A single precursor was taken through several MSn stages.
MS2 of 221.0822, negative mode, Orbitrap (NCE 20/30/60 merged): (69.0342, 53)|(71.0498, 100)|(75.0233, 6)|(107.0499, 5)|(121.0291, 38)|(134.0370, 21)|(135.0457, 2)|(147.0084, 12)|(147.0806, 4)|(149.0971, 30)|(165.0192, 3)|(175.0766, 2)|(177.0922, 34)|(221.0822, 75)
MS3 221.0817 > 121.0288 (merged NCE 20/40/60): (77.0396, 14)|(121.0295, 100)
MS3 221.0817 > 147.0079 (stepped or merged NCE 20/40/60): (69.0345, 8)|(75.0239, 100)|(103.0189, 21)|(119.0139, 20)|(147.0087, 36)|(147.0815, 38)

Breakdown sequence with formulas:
C12H13O4- -(C5H8O2)-> C7H5O2-
C12H13O4- -(C4H10O)-> C8H3O3-
Ionization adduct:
[M-H]-
Which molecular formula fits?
C12H14O4
What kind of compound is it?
Benzene and substituted derivatives
Exam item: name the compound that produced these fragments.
Monobutyl phthalate
Candidate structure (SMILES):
CCCCOC(=O)c1ccccc1C(=O)O
Typical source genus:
Oecophylla
